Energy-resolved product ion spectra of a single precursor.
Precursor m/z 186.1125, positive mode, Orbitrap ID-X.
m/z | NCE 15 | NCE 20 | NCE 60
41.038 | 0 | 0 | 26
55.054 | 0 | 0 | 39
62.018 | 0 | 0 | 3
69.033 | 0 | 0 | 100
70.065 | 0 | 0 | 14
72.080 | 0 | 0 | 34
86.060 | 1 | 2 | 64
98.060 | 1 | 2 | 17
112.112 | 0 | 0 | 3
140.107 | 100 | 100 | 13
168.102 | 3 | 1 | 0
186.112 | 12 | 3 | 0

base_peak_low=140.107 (C8H14NO+); base_peak_high=69.033 (C4H5O+)
ADDUCT: [M+H]+
FRAGMENTS: 140.107 C8H14NO+, 98.060 C5H8NO+, 86.060 C4H8NO+, 72.080 C4H10N+, 70.065 C4H8N+, 69.033 C4H5O+, 55.054 C4H7+, 41.038 C3H5+
FORMULA: C9H15NO3
SMILES: C1(=O)CCCN1C(C(=O)O)C(C)C
